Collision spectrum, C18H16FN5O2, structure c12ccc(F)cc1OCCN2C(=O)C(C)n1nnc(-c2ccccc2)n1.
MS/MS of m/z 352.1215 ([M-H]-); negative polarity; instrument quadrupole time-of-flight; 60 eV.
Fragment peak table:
m/z 111.0255 (36%) [C6H4FO-], 116.0135 (16%) [C7H2NO-], 117.0454 (9%), 125.0297 (16%), 126.0350 (63%) [C9H4N-], 136.0206 (100%) [C7H3FNO-], 150.0361 (24%) [C8H5FNO-], 152.0514 (100%) [C8H7FNO-]
Collision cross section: 180.3
